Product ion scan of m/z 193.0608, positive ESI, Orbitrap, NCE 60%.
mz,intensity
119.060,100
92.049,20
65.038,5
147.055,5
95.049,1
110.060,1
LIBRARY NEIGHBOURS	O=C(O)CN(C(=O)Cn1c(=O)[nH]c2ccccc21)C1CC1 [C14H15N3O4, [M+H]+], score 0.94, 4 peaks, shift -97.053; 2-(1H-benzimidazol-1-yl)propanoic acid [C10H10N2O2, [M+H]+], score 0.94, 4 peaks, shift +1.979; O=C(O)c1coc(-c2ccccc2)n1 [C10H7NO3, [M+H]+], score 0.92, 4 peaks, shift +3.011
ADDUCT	[M+H]+
FORMULA	C9H8N2O3
SMILES	O=C(O)Cn1c(=O)[nH]c2ccccc21
